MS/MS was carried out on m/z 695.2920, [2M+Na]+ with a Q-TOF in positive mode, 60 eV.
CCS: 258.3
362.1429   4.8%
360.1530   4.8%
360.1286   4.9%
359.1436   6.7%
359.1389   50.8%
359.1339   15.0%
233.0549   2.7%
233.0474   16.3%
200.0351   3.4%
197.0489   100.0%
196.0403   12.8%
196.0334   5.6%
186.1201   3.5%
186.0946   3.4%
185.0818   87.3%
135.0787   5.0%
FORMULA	C17H24N2O3S
PRECURSOR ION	C34H48N4NaO6S2+
SMILES	CN(C)C(=O)c1cccc(CS(=O)CC(=O)NC2CCCC2)c1
NAME	3-{[(cyclopentylcarbamoyl)methanesulfinyl]methyl}-N,N-dimethylbenzamide
